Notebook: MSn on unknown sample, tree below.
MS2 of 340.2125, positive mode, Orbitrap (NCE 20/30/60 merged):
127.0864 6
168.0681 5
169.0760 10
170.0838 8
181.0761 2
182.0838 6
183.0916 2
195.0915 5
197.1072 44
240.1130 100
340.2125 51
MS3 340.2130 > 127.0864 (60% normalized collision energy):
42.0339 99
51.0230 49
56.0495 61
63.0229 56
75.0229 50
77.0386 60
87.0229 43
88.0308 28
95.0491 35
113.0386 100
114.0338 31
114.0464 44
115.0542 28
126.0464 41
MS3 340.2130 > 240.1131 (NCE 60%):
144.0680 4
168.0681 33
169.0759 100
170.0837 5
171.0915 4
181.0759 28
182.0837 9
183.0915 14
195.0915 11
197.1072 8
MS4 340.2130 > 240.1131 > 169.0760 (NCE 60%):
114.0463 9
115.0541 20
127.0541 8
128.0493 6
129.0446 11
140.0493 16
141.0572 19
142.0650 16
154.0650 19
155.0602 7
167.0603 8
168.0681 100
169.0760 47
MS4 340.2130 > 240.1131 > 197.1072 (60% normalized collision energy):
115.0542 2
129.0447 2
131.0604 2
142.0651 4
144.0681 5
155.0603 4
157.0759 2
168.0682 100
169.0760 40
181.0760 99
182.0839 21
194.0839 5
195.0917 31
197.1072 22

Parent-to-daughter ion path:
C19H26N5O+ -(C13H15N3)-> C6H11N2O+
C19H26N5O+ -(C5H12N2)-> C14H14N3O+ -(C3H5NO)-> C11H9N2+
C19H26N5O+ -(C5H12N2)-> C14H14N3O+ -(CHNO)-> C13H13N2+
Question: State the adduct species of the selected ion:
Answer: [M+H]+
Question: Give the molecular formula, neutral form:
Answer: C19H25N5O
Question: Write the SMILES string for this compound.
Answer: CN1CCN(C(=O)N2CCC(c3ccc4cccnc4n3)CC2)CC1
